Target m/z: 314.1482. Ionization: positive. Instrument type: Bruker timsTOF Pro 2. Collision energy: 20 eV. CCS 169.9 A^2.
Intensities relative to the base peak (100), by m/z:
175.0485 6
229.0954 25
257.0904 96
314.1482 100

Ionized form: [M+H]+. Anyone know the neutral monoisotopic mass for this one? 313.1402. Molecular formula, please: C15H18F3N3O. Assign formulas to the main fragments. 257.0904 C12H12F3N2O+, 229.0954 C11H12F3N2+, 175.0485 C7H6F3N2+. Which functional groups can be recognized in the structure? amide, pyridine, piperidine, trifluoromethyl. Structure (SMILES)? O=C(NC1CC1)C1CCN(c2cc(C(F)(F)F)ccn2)CC1. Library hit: N-cyclopropyl-1-[4-(trifluoromethyl)pyridin-2-yl]piperidine-4-carboxamide.
